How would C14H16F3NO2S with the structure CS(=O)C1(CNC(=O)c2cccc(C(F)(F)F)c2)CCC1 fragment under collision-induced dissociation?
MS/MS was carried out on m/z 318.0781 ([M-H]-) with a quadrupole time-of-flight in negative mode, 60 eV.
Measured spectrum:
# Abundant, above 30% of base peak
145.027 [C7H4F3-]
# Less abundant, 5-30%
83.991	130.052	163.027	164.033
Ion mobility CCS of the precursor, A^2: 180.6
